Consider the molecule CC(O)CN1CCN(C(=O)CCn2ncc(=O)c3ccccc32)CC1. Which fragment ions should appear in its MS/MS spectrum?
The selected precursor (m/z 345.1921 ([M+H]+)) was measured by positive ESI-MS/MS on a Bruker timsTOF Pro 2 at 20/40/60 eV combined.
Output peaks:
132.046	52
147.056	12
159.057	59
199.145	54
201.067	76
327.183	13
345.193	100
